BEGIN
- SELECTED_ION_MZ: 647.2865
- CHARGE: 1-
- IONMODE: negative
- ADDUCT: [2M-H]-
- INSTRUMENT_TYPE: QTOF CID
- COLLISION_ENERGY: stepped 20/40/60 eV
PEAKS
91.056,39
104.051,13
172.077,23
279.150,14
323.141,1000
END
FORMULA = C19H20N2O3
RDBE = 11
GROUPS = carboxylic acid; urea; benzene ring
NAME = 4-{[({[(1S,2S)-2-phenylcyclopropyl]methyl}carbamoyl)amino]methyl}benzoic acid
SMILES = O=C(O)c1ccc(CNC(=O)NCC2CC2c2ccccc2)cc1
